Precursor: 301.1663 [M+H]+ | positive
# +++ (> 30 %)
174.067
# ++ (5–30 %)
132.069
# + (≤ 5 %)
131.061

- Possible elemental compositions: C16H20N4O2 (+1.3 ppm), C15H24O6 (+5.8 ppm), C10H22F2N4O4 (-6.3 ppm), C9H17FN10O (+6.5 ppm), C9H25N4O5P (+9.2 ppm); 26 CHNOPSFCl formulas within 10 ppm
- Which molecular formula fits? C16H20N4O2
- Which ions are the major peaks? 174.067 C9H8N3O+; 132.069 C8H8N2+
- Output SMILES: C(=O)(NCc1ccn2ccnc2c1)N1CCOCC1C1CC1
- Identity: 3-cyclopropyl-N-({imidazo[1,2-a]pyridin-7-yl}methyl)morpholine-4-carboxamide
- Instrument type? Bruker timsTOF Pro 2
- CE: 40 eV
- Collision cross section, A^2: 176.5
